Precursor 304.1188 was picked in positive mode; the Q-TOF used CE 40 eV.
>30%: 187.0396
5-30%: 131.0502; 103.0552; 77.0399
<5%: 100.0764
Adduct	[M+H]+
Precursor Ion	C16H18NO5+
Diagnostic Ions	77.0399 = phenyl
Formula	C16H17NO5
Smiles	O=C(c1ccc(Oc2ccccc2)o1)N1CC(O)CC1CO
